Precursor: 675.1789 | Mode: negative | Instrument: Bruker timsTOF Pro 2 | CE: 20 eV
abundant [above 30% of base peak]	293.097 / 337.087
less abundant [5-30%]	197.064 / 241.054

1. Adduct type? [2M-H]-
2. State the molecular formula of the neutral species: C15H18N2O5S
3. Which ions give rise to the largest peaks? 241.054 C11H13O4S-; 197.064 C10H13O2S-
4. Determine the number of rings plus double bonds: 8
5. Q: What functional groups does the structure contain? carboxylic acid, sulfonamide, benzene ring
6. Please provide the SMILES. c1noc(C)c1NS(=O)(=O)c1c(C)cc(C)c(CC(=O)O)c1C
7. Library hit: 2-{2,4,6-trimethyl-3-[(5-methyl-1,2-oxazol-4-yl)sulfamoyl]phenyl}acetic acid
